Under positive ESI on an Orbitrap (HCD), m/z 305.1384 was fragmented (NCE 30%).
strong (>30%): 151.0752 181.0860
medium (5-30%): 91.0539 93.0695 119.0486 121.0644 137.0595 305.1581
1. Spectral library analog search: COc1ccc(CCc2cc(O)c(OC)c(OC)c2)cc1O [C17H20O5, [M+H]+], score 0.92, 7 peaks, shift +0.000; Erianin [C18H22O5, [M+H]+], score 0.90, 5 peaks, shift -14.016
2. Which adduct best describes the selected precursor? [M+H]+
3. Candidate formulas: C17H20O5 (+0.2 ppm), C8H22FN4O5P (-0.2 ppm), C8H22F2N6S2 (-1.4 ppm), C10H20N6O3S (-2.1 ppm), C12H21ClN4O3 (+3.0 ppm); 19 CHNOPSFCl formulas within 5 ppm
4. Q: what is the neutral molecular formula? C17H20O5
5. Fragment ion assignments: 181.0860 C10H13O3+; 151.0752 C9H11O2+; 137.0595 C8H9O2+
6. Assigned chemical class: Phenylpropanoids and polyketides > Stilbenes
7. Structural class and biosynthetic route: Shikimates and Phenylpropanoids > Stilbenoids > Monomeric stilbenes
8. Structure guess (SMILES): COc1cc(CCc2cc(OC)c(O)c(OC)c2)ccc1O
9. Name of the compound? Dendrophenol
